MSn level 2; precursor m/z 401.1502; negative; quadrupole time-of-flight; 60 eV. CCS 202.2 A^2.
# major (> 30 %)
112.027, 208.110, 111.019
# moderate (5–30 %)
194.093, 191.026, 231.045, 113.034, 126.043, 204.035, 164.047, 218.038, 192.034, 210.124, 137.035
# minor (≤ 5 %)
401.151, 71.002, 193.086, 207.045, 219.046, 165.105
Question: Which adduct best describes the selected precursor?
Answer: [M-H]-
Question: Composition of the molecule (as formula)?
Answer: C19H23ClN6O2
Question: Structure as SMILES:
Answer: Cn1c(CN2CCC(C3(C)NC(=O)NC3=O)CC2)nnc1-c1ccc(Cl)cc1
